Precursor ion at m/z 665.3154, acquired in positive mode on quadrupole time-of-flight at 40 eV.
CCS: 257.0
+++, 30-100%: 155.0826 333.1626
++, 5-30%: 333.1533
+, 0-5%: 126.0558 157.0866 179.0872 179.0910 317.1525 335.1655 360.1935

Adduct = [2M+H]+
Formula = C18H21FN2O3
Precursor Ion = C36H43F2N4O6+
Groups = amide, alcohol, benzene ring, aryl fluoride
Smiles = CC(CC(=O)N1CC(c2cc(CO)on2)C1)Cc1cccc(F)c1
